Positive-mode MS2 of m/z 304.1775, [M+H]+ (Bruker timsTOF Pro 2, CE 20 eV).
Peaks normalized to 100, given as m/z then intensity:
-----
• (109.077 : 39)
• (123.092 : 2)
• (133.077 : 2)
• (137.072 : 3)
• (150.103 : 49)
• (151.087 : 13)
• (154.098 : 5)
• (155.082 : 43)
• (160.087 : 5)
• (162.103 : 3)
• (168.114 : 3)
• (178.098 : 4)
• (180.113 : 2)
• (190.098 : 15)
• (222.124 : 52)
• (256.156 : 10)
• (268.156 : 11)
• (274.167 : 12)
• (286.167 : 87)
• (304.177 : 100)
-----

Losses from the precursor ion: H2O (water) to 286.167. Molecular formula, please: C15H21N5O2. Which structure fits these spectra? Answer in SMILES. c1cnn(C)c1C1OCCC1NC(=O)Cn1nc(C)cc1C.
